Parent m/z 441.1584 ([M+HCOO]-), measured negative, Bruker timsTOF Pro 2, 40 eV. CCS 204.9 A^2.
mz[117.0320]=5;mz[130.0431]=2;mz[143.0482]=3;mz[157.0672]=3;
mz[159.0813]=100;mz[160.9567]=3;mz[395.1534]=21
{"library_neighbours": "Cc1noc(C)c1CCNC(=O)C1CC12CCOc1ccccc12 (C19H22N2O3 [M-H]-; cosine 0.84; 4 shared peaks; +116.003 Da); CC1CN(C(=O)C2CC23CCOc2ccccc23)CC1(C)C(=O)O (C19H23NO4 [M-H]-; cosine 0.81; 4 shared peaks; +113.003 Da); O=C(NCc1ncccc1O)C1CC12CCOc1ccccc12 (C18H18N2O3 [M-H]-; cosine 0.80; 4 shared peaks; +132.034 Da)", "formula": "C23H25ClN2O2", "precursor_ion": "C24H26ClN2O4-", "rdbe": "12", "smiles": "C1CN(c2ccccc2Cl)CC1CNC(=O)C1CC12CCOc1ccccc12"}
